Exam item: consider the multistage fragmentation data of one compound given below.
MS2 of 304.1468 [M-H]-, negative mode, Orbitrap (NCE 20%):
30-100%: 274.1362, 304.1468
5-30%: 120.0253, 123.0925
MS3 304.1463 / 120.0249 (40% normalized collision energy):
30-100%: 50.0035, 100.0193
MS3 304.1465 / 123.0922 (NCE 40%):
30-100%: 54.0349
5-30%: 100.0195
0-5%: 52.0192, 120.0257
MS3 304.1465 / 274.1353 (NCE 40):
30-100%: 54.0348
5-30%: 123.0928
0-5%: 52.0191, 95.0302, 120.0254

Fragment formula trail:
C16H19FN3O2-, minus C9H16N2O2 gives C7H3FN-
C16H19FN3O2-, minus C9H8FNO2 gives C7H11N2-
C16H19FN3O2-, minus CH2O gives C15H17FN3O-
From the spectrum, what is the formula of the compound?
C16H20FN3O2
Structure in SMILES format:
CC(C)c1cc(C(=O)NC(CO)c2ccc(F)cc2)n(C)n1
